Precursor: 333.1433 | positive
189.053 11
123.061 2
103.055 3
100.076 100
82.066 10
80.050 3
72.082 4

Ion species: [M+H]+. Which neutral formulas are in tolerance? C15H19F3N2O3 (+3.8 ppm), C12H23F3N2O3S (-6.4 ppm), C11H26FN2O4PS (+7.6 ppm); 62 CHNOPSFCl formulas within 10 ppm. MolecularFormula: C15H19F3N2O3. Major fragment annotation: 189.053 C9H8F3O+, 103.055 C8H7+, 100.076 C5H10NO+, 82.066 C5H8N+, 72.082 C4H10N+. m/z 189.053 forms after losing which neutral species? C6H12N2O2. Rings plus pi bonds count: 6. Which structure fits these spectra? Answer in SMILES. CC1OCCNC1C(=O)NCCc1ccccc1OC(F)(F)F. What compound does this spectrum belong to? (2R,3S)-2-methyl-N-{2-[2-(trifluoromethoxy)phenyl]ethyl}morpholine-3-carboxamide. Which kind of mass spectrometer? Bruker timsTOF Pro 2. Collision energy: 40 eV.
